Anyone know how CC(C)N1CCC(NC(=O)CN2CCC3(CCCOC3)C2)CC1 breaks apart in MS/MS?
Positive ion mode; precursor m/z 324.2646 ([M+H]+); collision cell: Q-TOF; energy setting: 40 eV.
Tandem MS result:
strong (>30%): 154.123 111.081
medium (5-30%): 324.266 126.128
weak (<5%): 265.192 182.119 83.087 84.081
Collision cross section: 183.1
